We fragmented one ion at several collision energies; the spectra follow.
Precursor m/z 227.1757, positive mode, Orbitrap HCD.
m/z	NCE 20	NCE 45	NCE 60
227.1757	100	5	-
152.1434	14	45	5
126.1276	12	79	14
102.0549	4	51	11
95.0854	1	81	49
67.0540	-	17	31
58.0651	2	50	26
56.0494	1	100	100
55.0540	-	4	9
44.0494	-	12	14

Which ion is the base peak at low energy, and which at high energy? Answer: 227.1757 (C12H23N2O2+) and 56.0494 (C3H6N+), respectively.
Question: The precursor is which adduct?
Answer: [M+H]+
Question: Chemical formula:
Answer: C12H22N2O2
Question: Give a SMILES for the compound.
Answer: CN1CCN(CC(=O)O)C2(CCCCC2)C1
